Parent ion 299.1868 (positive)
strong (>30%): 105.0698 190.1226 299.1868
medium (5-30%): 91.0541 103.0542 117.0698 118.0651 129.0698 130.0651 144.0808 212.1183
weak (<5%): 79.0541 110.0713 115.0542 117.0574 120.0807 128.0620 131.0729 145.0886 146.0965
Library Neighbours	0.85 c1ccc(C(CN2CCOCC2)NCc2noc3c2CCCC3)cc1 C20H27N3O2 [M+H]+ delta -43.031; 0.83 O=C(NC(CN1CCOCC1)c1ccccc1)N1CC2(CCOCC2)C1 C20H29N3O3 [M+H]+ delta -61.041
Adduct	[M+H]+
Formula	C17H22N4O
Precursor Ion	C17H23N4O+
Neutral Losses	C4H9NO (morpholine) to 212.1183
Groups	tertiary amine, benzene ring, morpholine, pyrimidine
Smiles	Cc1cc(NC(CN2CCOCC2)c2ccccc2)ncn1
Instrument	Orbitrap ID-X
Collision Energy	NCE 15/20/30/60 merged
